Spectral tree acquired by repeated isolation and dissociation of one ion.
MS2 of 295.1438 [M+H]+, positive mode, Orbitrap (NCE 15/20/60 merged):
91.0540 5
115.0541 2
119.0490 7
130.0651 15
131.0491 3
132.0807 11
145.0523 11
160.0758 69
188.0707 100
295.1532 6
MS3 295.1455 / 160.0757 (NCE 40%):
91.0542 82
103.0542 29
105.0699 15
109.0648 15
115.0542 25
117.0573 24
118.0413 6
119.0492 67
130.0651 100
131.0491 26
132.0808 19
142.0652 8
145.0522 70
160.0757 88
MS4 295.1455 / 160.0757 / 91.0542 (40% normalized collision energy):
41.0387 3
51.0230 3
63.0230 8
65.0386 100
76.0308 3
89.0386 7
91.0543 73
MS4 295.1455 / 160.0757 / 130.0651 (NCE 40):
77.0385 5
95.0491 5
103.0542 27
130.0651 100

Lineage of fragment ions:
C18H19N2O2+, minus C8H9NO gives C10H10NO+, minus C3H3NO gives C7H7+
C18H19N2O2+, minus C8H9NO gives C10H10NO+, minus CH2O gives C9H8N+
Give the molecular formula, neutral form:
C18H18N2O2
Which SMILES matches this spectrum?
O=C(CN1CCc2ccccc2C1=O)NCc1ccccc1
